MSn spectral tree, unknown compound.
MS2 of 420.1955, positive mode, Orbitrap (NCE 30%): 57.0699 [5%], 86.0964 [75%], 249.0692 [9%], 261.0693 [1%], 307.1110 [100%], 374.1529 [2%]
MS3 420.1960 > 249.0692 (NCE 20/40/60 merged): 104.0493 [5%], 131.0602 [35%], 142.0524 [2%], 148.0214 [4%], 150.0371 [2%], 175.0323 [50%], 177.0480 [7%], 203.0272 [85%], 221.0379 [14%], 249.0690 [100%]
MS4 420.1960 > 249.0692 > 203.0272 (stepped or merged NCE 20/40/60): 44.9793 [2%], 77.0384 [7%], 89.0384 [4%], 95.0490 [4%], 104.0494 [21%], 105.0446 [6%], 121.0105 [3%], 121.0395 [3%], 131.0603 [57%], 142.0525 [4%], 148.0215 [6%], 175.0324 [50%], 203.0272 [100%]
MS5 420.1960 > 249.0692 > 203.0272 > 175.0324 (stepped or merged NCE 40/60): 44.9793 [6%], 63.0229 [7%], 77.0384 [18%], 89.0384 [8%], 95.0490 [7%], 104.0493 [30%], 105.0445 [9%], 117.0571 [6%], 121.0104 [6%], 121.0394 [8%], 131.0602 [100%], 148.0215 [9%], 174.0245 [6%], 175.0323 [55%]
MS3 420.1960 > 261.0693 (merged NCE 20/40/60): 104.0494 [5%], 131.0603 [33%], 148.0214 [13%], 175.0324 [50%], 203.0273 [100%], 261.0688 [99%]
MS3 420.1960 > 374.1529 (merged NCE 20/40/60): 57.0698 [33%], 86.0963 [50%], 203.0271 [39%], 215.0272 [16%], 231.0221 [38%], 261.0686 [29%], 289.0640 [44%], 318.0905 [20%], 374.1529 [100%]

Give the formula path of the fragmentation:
C21H30N3O4S+ -(C9H17NO2)-> C12H13N2O2S+ -(C2H6O)-> C10H7N2OS+ -(CO)-> C9H7N2S+
C21H30N3O4S+ -(C8H17NO2)-> C13H13N2O2S+
C21H30N3O4S+ -(C2H6O)-> C19H24N3O3S+
1. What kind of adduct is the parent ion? [M+H]+
2. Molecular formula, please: C21H29N3O4S
3. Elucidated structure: CCOC(=O)c1sc2nc3c(cc2c1NC(=O)CNCC(C)C)COC(C)(C)C3
